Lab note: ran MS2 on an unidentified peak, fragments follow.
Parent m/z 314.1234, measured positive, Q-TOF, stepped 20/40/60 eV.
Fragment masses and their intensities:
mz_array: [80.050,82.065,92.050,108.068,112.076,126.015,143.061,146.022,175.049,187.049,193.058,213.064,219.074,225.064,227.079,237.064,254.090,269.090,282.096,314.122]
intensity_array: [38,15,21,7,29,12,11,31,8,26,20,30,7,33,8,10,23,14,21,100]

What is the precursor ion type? [M+H]+. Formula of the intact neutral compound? C13H14F3N5O. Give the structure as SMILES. COC1CN(c2cccc(C(F)(F)F)n2)CC1c1c[nH]nn1.
